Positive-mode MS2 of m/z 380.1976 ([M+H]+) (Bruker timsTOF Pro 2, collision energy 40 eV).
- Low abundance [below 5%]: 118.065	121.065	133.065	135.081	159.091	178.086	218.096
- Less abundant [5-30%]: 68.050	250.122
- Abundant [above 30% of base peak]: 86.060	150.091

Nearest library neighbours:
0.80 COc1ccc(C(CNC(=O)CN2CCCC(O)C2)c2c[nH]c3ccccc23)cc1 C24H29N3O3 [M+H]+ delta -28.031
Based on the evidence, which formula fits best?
C22H25N3O3
Interpreted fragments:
250.122 C17H16NO+; 150.091 C9H12NO+; 135.081 C9H11O+; 133.065 C9H9O+; 86.060 C4H8NO+; 68.050 C4H6N+
Can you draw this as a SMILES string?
c1(C(CNC(=O)C2CC(O)CN2)c2c[nH]c3ccccc23)ccc(OC)cc1
